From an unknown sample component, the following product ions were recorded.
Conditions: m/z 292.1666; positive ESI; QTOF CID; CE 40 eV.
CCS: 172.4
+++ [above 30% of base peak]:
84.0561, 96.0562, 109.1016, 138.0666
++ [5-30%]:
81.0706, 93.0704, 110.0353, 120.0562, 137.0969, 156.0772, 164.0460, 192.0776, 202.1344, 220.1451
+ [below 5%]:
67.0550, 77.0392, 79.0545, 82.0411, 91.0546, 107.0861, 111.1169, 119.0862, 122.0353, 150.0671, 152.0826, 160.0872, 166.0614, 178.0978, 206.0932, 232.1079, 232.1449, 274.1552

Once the [M+H]+ adduct is accounted for, M = 292.1666 - 1.0073 = 291.1593 Da.
Mass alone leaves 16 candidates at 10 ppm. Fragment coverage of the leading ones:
C8H21N9OS +1.2 ppm, 86%
C15H21N3O3 +3.5 ppm, 100%
C9H22N7O2P +7.1 ppm, 93%
C8H18FN9O2 +8.8 ppm, 96%
C10H19F2N7O -8.9 ppm, 91%
The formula C15H21N3O3 best accounts for the observed fragments, at +3.5 ppm and RDBE 7.
Proposed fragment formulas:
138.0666 C6H8N3O+, loss of C9H14O2
110.0353 C4H4N3O+, loss of C11H18O2
109.1016 C8H13+, loss of C7H9N3O3
96.0562 C4H6N3+, loss of C11H16O3
84.0561 C3H6N3+, loss of C12H16O3
The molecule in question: 3-(3-{4-methylbicyclo[4.1.0]heptane-3-amido}-1H-pyrazol-1-yl)propanoic acid (C15H21N3O3), SMILES CC1CC2CC2CC1C(=O)Nc1ccn(CCC(=O)O)n1.
